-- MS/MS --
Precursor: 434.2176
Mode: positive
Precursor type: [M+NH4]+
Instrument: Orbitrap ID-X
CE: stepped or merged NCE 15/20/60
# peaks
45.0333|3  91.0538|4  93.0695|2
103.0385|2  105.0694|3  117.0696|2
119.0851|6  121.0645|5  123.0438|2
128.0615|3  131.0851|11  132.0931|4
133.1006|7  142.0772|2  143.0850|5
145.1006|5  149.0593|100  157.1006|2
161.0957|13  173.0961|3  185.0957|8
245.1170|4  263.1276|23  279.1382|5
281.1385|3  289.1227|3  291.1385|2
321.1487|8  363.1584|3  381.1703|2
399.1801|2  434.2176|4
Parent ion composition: C23H32NO7+
To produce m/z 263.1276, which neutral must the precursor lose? C8H13NO3
Formula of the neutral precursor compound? C23H28O7
What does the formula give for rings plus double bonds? 10
Structural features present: alcohol; benzene ring
Structure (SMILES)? CCc1ccc(C2OC(CO)C(O)C(O)C2O)cc1Cc1ccc2c(c1)OCCO2
Identify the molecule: Licogliflozin
